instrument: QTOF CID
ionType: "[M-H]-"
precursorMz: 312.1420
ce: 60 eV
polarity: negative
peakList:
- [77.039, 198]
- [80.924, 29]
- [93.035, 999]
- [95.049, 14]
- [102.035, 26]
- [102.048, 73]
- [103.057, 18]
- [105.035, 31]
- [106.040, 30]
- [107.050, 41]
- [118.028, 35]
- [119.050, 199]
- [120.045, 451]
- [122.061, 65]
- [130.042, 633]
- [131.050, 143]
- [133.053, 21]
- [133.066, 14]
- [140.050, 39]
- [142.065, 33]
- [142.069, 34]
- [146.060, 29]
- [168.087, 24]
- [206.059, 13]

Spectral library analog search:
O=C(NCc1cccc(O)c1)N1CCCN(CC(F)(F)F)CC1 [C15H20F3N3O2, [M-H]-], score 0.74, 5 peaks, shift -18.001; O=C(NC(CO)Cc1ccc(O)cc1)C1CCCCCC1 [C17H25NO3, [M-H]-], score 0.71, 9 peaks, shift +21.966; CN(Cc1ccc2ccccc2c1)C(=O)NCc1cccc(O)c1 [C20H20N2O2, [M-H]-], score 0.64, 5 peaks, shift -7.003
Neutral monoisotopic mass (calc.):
313.1489
Candidate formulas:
C16H21F2NO3 (+1.0 ppm), C9H21F2N7OS (-1.1 ppm), C19H23NOS (-2.4 ppm), C12H17F2N7O (+9.6 ppm), C13H25F2NO3S (-9.7 ppm); 28 CHNOPSFCl formulas within 10 ppm
What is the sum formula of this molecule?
C16H21F2NO3
Write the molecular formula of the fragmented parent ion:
C16H20F2NO3-
Product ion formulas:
131.050 C9H7O-; 130.042 C9H6O-; 122.061 C7H8NO-; 120.045 C7H6NO-; 119.050 C8H7O-; 102.048 C8H6-; 93.035 C6H5O-; 77.039 C6H5-
Fragment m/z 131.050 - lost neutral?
C7H13F2NO2
Structural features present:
amide, phenol, alcohol, benzene ring
Molecular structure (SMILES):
O=C(NC(CO)Cc1ccc(O)cc1)C1CCCC(F)(F)C1
